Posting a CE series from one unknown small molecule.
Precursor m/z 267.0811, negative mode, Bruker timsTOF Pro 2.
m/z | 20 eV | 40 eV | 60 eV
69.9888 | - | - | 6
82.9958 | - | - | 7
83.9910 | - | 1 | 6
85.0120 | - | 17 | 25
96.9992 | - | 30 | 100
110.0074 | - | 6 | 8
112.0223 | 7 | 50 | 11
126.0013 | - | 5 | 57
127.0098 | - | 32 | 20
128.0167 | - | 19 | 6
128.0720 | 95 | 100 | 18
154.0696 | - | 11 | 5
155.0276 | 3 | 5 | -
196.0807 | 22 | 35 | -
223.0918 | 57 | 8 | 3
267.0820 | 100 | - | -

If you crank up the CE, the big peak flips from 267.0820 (C12H15N2O3S-) to 96.9992 (C4H3NS-).
Ionization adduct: [M-H]-
Exercise: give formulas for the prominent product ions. 223.0918 C11H15N2OS-, 196.0807 C10H14NOS-, 128.0720 C6H10NO2-, 112.0223 C5H6NS-, 96.9992 C4H3NS-
Give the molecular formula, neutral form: C12H16N2O3S
Output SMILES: O=C(O)C1CCCN(C(=O)CCc2cscn2)C1
